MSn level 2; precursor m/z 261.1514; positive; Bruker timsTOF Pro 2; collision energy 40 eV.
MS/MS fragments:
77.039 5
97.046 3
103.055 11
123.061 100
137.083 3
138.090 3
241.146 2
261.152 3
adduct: [M+H]+
formula: C14H17FN4
smiles: Cc1ccc(F)c(CNc2nnc3n2CCCC3)c1
